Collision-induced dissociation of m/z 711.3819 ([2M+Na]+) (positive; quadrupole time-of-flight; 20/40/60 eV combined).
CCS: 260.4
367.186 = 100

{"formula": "C17H24N6O2", "groups": "amide; alcohol; piperidine; pyrazole", "smiles": "O=C(c1ccn(C2CCCC2)n1)N1CCCC(O)(Cn2ccnn2)C1"}
